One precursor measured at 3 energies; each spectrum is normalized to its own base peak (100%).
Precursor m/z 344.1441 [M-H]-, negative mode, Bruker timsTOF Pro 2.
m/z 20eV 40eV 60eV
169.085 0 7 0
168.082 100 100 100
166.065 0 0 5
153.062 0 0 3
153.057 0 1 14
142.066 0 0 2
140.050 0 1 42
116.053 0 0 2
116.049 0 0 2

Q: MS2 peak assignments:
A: 168.082 C12H10N-; 140.050 C10H6N-
Q: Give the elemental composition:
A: C18H23N3O2S
Q: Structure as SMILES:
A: O=S(=O)(N1CC=C(c2c[nH]c3ccccc23)CC1)N1CCCCC1
